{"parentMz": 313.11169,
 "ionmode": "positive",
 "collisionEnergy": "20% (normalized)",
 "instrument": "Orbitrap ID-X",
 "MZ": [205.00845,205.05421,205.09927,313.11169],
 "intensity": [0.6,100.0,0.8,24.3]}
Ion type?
[M+H]+
Formula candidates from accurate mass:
C16H16N4OS (-0.2 ppm), C15H18ClFN2O2 (+1.1 ppm), C11H16F4N4S (+4.0 ppm), C13H23ClFO3P (-4.2 ppm), C14H23Cl2FO2 (-4.8 ppm); 25 CHNOPSFCl formulas within 5 ppm
Formula:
C16H16N4OS
Major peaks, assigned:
205.05421 C9H9N4S+
What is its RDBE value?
11
In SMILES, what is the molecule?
COc1ccc(Sc2nccnc2-n2nc(C)cc2C)cc1
